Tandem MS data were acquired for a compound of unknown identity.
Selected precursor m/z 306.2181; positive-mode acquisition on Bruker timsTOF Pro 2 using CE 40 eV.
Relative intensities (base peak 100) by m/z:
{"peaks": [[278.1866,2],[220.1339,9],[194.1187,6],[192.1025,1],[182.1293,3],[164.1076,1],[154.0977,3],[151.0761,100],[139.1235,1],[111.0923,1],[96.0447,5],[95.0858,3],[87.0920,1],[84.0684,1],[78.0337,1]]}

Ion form [M+H]+; neutral M computed as 306.2181 - 1.0073 = 305.2108.
10 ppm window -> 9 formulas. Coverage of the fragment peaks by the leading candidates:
C10H27N9S -0.6 ppm, 99%
C17H27N3O2 +1.6 ppm, 100%
C14H28FN3O3 -2.1 ppm, 92%
C12H28ClN7 +4.4 ppm, 92%
C10H24FN9O +6.7 ppm, 22%
On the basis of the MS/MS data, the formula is C17H27N3O2 (+1.6 ppm; 6 rings and double bonds).
Can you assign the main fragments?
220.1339 C13H18NO2+, loss of C4H10N2
194.1187 C11H16NO2+, loss of C6H12N2
182.1293 C9H16N3O+, loss of C8H12O
151.0761 C9H11O2+, loss of C8H17N3
96.0447 C5H6NO+, loss of C12H22N2O
95.0858 C7H11+, loss of C10H17N3O2
The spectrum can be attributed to 1-[1-(4,5-diethylfuran-2-carbonyl)pyrrolidin-3-yl]piperazine, C17H27N3O2, CCc1cc(C(=O)N2CCC(N3CCNCC3)C2)oc1CC.
